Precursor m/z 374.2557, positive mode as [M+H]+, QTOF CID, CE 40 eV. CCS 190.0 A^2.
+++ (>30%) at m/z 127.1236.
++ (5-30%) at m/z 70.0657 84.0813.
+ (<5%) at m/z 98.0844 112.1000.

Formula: C20H31N5O2
Smiles: CC(C(=O)N1CCC(CNC(=O)c2ccccn2)CC1)N1CCN(C)CC1
